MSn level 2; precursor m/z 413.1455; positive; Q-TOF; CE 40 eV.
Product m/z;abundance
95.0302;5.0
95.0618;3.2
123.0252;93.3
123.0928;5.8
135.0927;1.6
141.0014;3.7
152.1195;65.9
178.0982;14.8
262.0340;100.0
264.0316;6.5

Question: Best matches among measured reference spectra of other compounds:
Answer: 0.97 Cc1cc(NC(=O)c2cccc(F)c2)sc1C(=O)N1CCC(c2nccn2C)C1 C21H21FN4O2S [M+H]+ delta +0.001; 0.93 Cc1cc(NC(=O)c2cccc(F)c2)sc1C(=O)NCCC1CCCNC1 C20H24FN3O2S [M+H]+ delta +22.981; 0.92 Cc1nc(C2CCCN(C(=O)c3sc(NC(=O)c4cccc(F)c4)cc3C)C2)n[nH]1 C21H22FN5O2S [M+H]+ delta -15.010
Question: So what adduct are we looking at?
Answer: [M+H]+
Question: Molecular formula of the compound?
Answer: C21H21FN4O2S
Question: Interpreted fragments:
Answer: 262.0340 C13H9FNO2S+; 95.0302 C6H4F+
Question: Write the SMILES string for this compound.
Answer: Cc1cc(NC(=O)c2cccc(F)c2)sc1C(=O)N1CCCC(c2ncc[nH]2)C1
